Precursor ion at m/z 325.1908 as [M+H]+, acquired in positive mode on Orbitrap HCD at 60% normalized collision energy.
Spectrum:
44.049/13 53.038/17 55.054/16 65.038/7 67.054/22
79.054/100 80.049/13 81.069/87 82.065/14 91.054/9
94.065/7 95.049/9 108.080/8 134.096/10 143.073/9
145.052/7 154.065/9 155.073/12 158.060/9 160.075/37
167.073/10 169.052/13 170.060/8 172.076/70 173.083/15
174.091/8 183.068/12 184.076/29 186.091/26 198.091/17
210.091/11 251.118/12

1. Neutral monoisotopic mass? 324.1838
2. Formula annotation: C20H24N2O2
3. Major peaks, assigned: 172.076 C11H10NO+, 81.069 C6H9+, 79.054 C6H7+
4. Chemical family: Cinchona alkaloids
5. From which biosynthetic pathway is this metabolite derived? Alkaloids / Tryptophan alkaloids
6. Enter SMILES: C=CC1CN2CCC1CC2C(O)c1ccnc2ccc(OC)cc12
7. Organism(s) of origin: Cinchona calisaya, Cinchona pubescens, Cinchona officinalis, Ciliosemina pedunculata and 1 more
